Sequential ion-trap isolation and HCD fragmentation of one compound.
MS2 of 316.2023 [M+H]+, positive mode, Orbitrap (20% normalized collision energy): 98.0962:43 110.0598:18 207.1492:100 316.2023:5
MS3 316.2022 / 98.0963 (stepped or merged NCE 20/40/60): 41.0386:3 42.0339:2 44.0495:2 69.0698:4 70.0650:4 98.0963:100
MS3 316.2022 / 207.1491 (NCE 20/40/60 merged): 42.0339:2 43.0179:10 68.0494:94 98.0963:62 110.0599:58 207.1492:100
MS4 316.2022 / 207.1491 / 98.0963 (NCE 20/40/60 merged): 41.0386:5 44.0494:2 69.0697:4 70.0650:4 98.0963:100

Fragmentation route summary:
C18H26N3O2+, minus C12H14N2O2 gives C6H12N+
C18H26N3O2+, minus C6H7NO gives C12H19N2O+, minus C6H7NO gives C6H12N+
formula: C18H25N3O2
smiles: Cc1onc(C)c1CN1CCC(COc2ncccc2C)CC1
